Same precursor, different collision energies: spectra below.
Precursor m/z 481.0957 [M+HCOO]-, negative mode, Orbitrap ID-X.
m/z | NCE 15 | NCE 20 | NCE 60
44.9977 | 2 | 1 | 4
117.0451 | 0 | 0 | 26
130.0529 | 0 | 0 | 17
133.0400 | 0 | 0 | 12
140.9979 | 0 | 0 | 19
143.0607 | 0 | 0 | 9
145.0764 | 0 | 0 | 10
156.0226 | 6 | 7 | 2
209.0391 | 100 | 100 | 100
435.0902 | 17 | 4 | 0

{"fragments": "435.0902 C19H20ClN4O4S-; 209.0391 C9H9N2O2S-; 145.0764 C9H9N2-; 133.0400 C7H5N2O-; 130.0529 C8H6N2-; 117.0451 C7H5N2-", "formula": "C19H21ClN4O4S", "smiles": "COc1ccc(Cl)cc1NC(=O)NCCN1c2ccccc2N(C2CC2)S1(=O)=O"}
